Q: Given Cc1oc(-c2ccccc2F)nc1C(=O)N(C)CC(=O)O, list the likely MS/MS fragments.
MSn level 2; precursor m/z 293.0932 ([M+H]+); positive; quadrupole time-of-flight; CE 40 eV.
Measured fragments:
107.0300(0.03), 134.0404(1.00) [C8H5FN+], 162.0355(0.32) [C9H5FNO+], 176.0508(0.12) [C10H7FNO+], 204.0463(0.39) [C11H7FNO2+]
